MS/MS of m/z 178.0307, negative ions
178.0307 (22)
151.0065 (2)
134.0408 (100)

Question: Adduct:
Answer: [M-H]-
Question: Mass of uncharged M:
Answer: 179.0383
Question: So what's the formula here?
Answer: C9H6FNO2
Question: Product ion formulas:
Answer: 134.0408 C8H5FN-
Question: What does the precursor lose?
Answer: CO2 (carbon dioxide) to 134.0408
Question: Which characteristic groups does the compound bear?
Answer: carboxylic acid, benzene ring, indole, aryl fluoride
Question: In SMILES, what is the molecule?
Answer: O=C(O)c1cc2c(F)cccc2[nH]1
Question: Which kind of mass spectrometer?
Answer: Orbitrap ID-X
Question: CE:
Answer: 15% (normalized)
